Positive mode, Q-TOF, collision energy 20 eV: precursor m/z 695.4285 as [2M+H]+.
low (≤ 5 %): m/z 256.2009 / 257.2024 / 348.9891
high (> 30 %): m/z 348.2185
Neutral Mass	347.2110
Precursor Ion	C42H51N10+
Fragments	348.2185 C21H26N5+
Formula	C21H25N5
Rdbe	12
Groups	aniline nitrogen, benzene ring, pyridine
Smiles	c1(C)ccncc1CNc1ccc(Cc2nnc3n2CCCCC3)cc1
